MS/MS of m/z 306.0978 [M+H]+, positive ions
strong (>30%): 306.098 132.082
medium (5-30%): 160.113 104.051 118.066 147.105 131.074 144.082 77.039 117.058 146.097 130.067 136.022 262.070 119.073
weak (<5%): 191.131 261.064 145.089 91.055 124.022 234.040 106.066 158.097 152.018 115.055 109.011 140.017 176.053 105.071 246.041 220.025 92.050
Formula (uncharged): C13H17F2NO3S. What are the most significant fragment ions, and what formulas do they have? 262.070 C11H14F2NO2S+; 119.073 C8H9N+; 77.039 C6H5+. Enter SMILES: CC1(C)CN(c2ccccc2S(=O)(=O)C(F)F)CCO1. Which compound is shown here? 4-(2-difluoromethanesulfonylphenyl)-2,2-dimethylmorpholine. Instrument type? Bruker timsTOF Pro 2. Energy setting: 20/40/60 eV combined. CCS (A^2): 156.3.
